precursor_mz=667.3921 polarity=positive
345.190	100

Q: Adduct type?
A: [2M+Na]+
Q: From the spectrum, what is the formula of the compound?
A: C16H26N4O3
Q: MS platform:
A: Bruker timsTOF Pro 2
Q: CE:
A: 20/40/60 eV combined
Q: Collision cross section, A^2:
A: 251.7
